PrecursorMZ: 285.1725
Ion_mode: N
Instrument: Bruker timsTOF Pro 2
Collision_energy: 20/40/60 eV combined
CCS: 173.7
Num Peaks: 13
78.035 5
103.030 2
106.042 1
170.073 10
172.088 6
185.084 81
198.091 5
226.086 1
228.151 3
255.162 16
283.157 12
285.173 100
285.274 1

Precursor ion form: [M-H]-
Neutral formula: C16H22N4O
Which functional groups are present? alcohol, pyridine, pyrimidine
Molecular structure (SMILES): C(C)(C)CC(CO)Nc1cc(C)nc(-c2ccncc2)n1
